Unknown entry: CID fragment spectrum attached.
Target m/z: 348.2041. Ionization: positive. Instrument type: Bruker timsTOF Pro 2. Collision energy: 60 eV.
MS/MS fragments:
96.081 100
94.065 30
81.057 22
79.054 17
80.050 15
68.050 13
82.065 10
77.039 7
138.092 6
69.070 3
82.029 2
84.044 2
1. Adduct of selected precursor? [M+H]+
2. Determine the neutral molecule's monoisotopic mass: 347.1957
3. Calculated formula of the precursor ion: C17H26N5O3+
4. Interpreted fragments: 96.081 C6H10N+, 94.065 C6H8N+, 81.057 C5H7N+
5. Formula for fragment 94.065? C6H8N+
6. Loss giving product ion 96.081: C11H16N4O3
7. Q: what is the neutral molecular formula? C17H25N5O3
8. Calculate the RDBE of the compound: 8
9. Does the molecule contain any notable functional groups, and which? ester, methoxy, tertiary amine, piperidine
10. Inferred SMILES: CC(C)(C)c1cnc(CN2CCC(n3cc(C(=O)OC)nn3)CC2)o1
